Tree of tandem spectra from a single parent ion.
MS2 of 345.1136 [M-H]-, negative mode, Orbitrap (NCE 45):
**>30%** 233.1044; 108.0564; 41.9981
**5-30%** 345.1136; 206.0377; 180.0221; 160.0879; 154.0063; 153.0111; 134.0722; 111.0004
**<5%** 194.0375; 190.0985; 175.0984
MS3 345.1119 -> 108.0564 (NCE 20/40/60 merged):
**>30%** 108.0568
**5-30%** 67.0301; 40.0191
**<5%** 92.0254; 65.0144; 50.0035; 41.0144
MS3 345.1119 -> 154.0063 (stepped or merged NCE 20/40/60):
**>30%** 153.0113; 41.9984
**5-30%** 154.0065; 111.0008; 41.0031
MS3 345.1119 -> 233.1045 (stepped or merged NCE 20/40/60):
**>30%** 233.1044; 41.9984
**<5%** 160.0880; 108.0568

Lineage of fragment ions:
C17H18ClN4O2- -(C12H12ClNO2)-> C5H6N3-
C17H18ClN4O2- -(C10H13N3O)-> C7H5ClNO-
C17H18ClN4O2- -(C6H5Cl)-> C11H13N4O2-
1. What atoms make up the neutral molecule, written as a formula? C17H19ClN4O2
2. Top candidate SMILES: Cc1nccc(NC2COCCC2NC(=O)c2ccc(Cl)cc2)n1
